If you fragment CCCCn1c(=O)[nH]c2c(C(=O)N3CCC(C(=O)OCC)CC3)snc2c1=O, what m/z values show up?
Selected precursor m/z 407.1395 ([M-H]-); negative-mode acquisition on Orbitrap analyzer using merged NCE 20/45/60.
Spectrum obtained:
BIG PEAKS: 280.0390; 308.0707; 407.1395 [C18H23N4O5S-]. MID-SIZE PEAKS: 81.9751; 124.9808; 139.9679; 224.0493 [C9H10N3O2S-]; 361.0982.
